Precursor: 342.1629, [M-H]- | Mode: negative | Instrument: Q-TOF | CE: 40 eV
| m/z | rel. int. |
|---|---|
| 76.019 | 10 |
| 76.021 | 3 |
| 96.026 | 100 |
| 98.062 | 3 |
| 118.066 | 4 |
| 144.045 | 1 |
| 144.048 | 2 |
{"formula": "C19H22FN3O2", "smiles": "O=C(Nc1ccc(CCN2CCC(O)CC2)cc1)c1ccncc1F", "name": "3-fluoro-N-{4-[2-(4-hydroxypiperidin-1-yl)ethyl]phenyl}pyridine-4-carboxamide"}
